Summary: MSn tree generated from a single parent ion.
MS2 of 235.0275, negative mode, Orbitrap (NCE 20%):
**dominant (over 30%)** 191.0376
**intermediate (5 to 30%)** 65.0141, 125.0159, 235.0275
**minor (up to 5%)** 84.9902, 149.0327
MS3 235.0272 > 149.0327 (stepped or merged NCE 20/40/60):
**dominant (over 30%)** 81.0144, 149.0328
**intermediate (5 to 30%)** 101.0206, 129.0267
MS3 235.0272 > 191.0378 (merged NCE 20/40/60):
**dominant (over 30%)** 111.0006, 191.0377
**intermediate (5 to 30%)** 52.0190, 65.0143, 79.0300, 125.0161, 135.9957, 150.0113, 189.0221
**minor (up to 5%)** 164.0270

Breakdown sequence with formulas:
C11H8ClN2O2- -(CO2)-> C10H8ClN2-
Question: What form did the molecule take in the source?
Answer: [M-H]-
Question: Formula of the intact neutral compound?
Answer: C11H9ClN2O2
Question: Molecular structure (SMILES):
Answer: O=C(O)c1cnn(Cc2ccc(Cl)cc2)c1
Question: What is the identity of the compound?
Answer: 1-(4-chlorobenzyl)-1H-pyrazole-4-carboxylic acid
